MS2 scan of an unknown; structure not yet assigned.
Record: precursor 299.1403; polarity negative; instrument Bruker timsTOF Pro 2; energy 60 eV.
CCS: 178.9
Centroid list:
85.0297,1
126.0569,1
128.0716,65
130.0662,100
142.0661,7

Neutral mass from [M-H]-: 299.1403 + 1.0073 = 300.1476 Da.
formula_candidates=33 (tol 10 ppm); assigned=C17H20N2O3; error=+0.6 ppm; rdbe=9
Fragment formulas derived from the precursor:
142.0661 C10H8N-, loss of C7H11NO3
130.0662 C9H8N-, loss of C8H11NO3
128.0716 C6H10NO2-, loss of C11H9NO
Possible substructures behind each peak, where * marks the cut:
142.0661 *Cn1cc(C)c2ccccc21
130.0662 *n1cc(C)c2ccccc21
128.0716 *N1CCC(C)(C(=O)O)C1
Compound: Cc1cn(CC(=O)N2CCC(C)(C(=O)O)C2)c2ccccc12; Formula: C17H20N2O3
